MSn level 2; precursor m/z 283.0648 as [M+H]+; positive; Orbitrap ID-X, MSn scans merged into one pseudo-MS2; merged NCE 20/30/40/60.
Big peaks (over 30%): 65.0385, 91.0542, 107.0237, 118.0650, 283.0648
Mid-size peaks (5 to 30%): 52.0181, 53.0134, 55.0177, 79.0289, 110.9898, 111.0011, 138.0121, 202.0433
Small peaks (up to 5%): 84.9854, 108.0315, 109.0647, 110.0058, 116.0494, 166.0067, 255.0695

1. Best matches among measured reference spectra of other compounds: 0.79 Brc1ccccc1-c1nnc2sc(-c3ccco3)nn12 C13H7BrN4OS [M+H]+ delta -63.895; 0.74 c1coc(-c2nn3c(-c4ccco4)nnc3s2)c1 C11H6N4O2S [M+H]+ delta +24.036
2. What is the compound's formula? C14H10N4OS
3. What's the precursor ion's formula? C14H11N4OS+
4. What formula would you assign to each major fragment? 91.0542 C7H7+
5. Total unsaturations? 12
6. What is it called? 6-(2-furyl)-3-(4-methylphenyl)[1,2,4]triazolo[3,4-b][1,3,4]thiadiazole
7. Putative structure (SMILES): c1cc(-c2nnc3sc(-c4ccco4)nn23)ccc1C
